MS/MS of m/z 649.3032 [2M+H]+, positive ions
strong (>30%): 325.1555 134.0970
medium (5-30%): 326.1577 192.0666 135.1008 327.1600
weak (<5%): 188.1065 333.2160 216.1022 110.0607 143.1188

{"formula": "C19H20N2O3", "precursor_ion": "C38H41N4O6+", "smiles": "CCc1ccc(N2CC(C(=O)Nc3ccc(O)cc3)CC2=O)cc1", "instrument": "Bruker timsTOF Pro 2", "collision_energy": "stepped 20/40/60 eV", "ccs": "255.8"}
